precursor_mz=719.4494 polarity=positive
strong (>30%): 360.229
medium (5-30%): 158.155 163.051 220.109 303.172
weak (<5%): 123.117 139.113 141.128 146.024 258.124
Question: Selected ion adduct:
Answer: [2M+H]+
Question: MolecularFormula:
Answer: C20H29N3O3
Question: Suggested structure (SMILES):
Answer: CC(C)CC1CC(NC(=O)Nc2cccc(C(=O)NC3CC3)c2)CCO1
Question: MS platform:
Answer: Bruker timsTOF Pro 2
Question: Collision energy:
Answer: 20/40/60 eV combined
Question: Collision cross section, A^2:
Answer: 273.5
